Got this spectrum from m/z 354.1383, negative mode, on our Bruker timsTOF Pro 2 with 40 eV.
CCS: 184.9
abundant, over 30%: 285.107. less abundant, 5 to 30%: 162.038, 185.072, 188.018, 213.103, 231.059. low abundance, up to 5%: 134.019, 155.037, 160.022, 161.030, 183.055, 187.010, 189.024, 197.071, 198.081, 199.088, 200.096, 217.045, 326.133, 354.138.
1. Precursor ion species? [M-H]-
2. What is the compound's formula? C18H21N5OS
3. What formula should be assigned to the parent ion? C18H20N5OS-
4. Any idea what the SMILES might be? Cc1ccc(-c2c[nH]cc2C(=O)N2CCC(Cn3ccnn3)CC2)s1
